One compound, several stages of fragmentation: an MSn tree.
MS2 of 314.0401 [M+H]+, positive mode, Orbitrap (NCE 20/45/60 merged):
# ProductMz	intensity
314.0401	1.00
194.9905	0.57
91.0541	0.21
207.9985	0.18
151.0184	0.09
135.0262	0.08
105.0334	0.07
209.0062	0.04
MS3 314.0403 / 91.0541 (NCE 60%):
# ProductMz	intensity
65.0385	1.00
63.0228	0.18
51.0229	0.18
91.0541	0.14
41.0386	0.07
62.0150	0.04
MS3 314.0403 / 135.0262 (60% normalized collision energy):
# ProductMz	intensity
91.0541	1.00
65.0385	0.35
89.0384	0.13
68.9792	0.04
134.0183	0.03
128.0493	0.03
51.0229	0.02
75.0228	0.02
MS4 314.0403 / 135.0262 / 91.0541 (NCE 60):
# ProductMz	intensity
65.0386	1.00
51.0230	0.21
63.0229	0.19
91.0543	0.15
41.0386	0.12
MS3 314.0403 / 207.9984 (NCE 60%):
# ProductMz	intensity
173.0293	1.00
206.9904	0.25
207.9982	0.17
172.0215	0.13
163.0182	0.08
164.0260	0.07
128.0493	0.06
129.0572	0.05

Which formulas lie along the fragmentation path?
C17H13ClNOS+, minus C10H6ClNOS gives C7H7+
C17H13ClNOS+, minus C9H6ClNO gives C8H7S+, minus CS gives C7H7+
C17H13ClNOS+, minus C7H6O gives C10H7ClNS+
1. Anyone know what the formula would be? C17H12ClNOS
2. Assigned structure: O=C(CSc1ccnc2cc(Cl)ccc12)c1ccccc1
